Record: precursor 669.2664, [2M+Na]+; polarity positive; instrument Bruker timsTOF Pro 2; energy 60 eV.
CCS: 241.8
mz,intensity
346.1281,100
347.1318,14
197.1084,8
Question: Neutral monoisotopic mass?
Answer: 323.1382
Question: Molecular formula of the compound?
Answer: C17H17N5O2
Question: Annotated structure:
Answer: COC(=O)c1ncn(Cc2nn(-c3ccccc3)c3c2CCC3)n1
